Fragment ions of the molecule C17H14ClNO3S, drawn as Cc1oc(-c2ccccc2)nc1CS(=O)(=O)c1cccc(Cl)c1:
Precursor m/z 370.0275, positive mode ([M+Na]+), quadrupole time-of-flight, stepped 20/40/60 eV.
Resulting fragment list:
**> 30 %** 104.050, 172.077, 370.027
**5–30 %** 194.058, 198.961
**≤ 5 %** 77.039
